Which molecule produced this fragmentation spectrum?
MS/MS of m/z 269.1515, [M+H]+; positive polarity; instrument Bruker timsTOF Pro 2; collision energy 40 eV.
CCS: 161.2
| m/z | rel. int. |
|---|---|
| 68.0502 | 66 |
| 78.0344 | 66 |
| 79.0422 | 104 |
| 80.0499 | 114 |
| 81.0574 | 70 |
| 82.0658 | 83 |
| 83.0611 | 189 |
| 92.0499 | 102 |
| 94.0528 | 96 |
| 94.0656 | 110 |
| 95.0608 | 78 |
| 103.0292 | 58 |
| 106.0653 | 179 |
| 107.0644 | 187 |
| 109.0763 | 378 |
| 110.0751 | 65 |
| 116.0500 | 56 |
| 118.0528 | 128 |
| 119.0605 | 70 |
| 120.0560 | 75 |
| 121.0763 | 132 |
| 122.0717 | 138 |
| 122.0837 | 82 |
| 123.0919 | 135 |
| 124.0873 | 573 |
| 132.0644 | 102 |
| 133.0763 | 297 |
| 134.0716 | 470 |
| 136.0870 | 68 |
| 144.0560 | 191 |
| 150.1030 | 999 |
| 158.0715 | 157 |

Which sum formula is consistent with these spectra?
C14H16N6
Proposed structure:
Cc1nn(C)c2c1CC(Nc1ncccc1C#N)CN2
